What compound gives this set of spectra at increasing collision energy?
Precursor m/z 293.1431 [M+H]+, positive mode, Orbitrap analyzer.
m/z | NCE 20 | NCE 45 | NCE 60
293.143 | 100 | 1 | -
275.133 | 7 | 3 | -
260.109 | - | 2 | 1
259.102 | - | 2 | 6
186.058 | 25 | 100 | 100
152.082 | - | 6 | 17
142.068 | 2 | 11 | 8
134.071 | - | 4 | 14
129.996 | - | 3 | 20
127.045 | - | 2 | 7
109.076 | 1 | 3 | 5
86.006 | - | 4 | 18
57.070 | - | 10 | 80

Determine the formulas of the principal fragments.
152.082 C7H10N3O+, 142.068 C7H12NS+, 134.071 C7H8N3+, 86.006 C3H4NS+, 57.070 C4H9+
Best-fit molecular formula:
C14H20N4OS
Deduced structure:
CCc1nn(C)cc1NC(=O)c1csc(C(C)(C)C)n1
